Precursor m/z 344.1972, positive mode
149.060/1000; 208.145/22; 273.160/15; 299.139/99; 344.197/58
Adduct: [M+H]+
Neutral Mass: 343.1896
Formula: C19H25N3O3
Neutral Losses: C2H7N (dimethylamine or ethylamine) to 299.139
Rdbe: 9
Groups: amide; benzene ring; pyrazole
Smiles: CCN(Cc1cccc2c1OCCO2)C(=O)c1cc(C(C)C)n(C)n1
Instrument: Bruker timsTOF Pro 2
Collision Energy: 20 eV
Ccs: 183.6
